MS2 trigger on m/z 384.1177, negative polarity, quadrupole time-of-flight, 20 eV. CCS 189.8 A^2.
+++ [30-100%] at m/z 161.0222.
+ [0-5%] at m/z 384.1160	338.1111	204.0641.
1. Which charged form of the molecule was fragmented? [M+HCOO]-
2. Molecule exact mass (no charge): 339.1195
3. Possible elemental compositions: C16H16F3N3O2 (+0.1 ppm), C8H17F4N5O5 (+8.6 ppm), C12H23Cl2N5O2 (-10.0 ppm); 64 CHNOPSFCl formulas within 10 ppm
4. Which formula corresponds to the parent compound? C16H16F3N3O2
5. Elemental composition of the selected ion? C17H17F3N3O4-
6. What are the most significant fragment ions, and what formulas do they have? 161.0222 C7H4F3O-
7. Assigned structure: O=C(NCCOc1ccccc1C(F)(F)F)NCc1ccncc1
8. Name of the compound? 1-[(pyridin-4-yl)methyl]-3-{2-[2-(trifluoromethyl)phenoxy]ethyl}urea
